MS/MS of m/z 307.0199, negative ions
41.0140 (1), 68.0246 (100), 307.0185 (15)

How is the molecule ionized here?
[M-H]-
Which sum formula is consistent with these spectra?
C12H13BrN4O
Precursor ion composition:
C12H12BrN4O-
Double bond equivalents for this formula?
8
SMILES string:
CC(Cn1cncn1)C(=O)Nc1ccc(Br)cc1
Instrument:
Orbitrap ID-X
Energy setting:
stepped or merged NCE 20/30/60
